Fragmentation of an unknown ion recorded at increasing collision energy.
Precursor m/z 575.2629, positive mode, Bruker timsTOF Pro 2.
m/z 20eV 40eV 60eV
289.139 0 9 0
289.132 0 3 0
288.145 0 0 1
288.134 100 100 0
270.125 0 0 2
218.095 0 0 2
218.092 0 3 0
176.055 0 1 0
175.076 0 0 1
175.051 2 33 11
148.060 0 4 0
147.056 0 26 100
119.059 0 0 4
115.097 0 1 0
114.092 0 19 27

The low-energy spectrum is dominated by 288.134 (C15H18N3O3+), the high-energy spectrum by 147.056 (C8H7N2O+).
- which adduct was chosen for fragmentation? [2M+H]+
- Label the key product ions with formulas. 288.134 C15H18N3O3+; 175.051 C9H7N2O2+; 147.056 C8H7N2O+; 114.092 C6H12NO+
- Which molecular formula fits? C15H17N3O3
- Can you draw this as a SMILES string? O=C(Cn1c(=O)[nH]c2ccccc21)N1CCOCC12CC2
- Identity: 1-(2-{7-oxa-4-azaspiro[2.5]octan-4-yl}-2-oxoethyl)-2,3-dihydro-1H-1,3-benzodiazol-2-one
